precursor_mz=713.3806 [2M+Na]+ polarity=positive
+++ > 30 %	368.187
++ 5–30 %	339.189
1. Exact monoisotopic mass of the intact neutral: 345.1965
2. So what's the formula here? C18H24FN5O
3. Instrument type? Bruker timsTOF Pro 2
4. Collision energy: stepped 20/40/60 eV
5. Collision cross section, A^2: 253.8
